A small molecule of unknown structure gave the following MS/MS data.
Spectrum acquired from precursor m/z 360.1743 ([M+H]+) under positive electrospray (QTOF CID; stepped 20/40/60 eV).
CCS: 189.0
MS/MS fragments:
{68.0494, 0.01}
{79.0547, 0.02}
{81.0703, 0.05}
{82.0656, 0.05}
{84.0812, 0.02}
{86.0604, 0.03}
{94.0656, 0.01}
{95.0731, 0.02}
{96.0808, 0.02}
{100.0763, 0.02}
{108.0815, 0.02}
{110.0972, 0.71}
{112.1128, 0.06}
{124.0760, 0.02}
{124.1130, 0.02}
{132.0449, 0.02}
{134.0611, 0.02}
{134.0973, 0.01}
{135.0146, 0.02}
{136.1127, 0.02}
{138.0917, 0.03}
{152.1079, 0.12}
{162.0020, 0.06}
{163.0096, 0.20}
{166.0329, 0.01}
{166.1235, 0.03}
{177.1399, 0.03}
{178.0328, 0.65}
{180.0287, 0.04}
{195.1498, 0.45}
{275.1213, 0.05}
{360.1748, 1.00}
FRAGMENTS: 195.1498 C11H19N2O+; 178.0328 C9H8NOS+; 110.0972 C7H12N+
FORMULA: C19H25N3O2S
RDBE: 9
SMILES: c12cc(OC)ccc1nc(CN1CCCC(N3CCCC3=O)CC1)s2
